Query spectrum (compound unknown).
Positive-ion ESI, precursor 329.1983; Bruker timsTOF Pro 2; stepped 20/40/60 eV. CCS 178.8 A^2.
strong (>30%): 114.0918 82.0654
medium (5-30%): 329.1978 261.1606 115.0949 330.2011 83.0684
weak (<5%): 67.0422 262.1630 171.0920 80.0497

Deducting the [M+H]+ adduct from the precursor gives 329.1983 - 1.0073 = 328.1910 Da.
Formula: C18H24N4O2, +3.3 ppm, RDBE 9 (one of 27 candidates at 10 ppm).
Fragments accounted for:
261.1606 C15H21N2O2+, loss of C3H4N2
114.0918 C6H12NO+, loss of C12H13N3O
82.0654 C5H8N+, loss of C13H17N3O2
67.0422 C4H5N+, loss of C14H20N3O2
Assign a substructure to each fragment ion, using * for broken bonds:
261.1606 *Cc1ccc(CNC(=O)C2CC(OC)CN2C)cc1
114.0918 *C1CC(OC)CN1C
82.0654 *C1CC(*)N(C)C1
All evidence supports C18H24N4O2 with the connectivity COC1CC(C(=O)NCc2ccc(Cn3cccn3)cc2)N(C)C1.
